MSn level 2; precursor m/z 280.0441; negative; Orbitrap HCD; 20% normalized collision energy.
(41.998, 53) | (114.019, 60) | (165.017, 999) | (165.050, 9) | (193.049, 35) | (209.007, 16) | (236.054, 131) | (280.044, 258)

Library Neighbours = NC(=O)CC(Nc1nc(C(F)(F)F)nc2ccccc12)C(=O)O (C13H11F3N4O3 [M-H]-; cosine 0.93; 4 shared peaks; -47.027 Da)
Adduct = [M-H]-
Formula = C13H12FNO3S
Fragments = 236.054 C12H11FNOS-, 165.017 C9H6FS-, 114.019 C4H4NO3-
Neutral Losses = CO2 (carbon dioxide) to 236.054
Diagnostic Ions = 41.998 = cyanate
Rdbe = 8
Smiles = Cc1c(C(=O)NC(C)C(=O)O)sc2ccc(F)cc12
